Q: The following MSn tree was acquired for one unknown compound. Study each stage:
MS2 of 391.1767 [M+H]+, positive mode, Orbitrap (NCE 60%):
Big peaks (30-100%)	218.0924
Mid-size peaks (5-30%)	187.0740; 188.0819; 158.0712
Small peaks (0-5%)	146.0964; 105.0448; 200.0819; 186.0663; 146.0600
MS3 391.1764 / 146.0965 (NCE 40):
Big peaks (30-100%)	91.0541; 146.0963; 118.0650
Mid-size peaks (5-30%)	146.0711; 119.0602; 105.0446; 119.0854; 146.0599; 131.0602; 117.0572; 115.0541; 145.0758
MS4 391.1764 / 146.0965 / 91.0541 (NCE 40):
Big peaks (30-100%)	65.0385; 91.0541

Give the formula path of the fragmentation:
C22H23N4O3+, minus C12H11N3O3 gives C10H12N+, minus C3H5N gives C7H7+
formula	C22H22N4O3
smiles	c1c(NC(=O)Cn2c(-c3ccncc3)nc(COC)cc2=O)ccc2c1CCC2
